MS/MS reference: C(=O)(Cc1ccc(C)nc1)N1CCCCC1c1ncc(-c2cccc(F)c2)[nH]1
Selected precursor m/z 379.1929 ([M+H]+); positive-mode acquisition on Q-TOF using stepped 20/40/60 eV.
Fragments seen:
LOW (up to 5%): 109.045
MID (5 to 30%): 84.082 106.066 136.056 175.067 177.083 201.083
HIGH (over 30%): 134.061 163.067 229.115 246.141 379.194
CCS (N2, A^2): 185.0
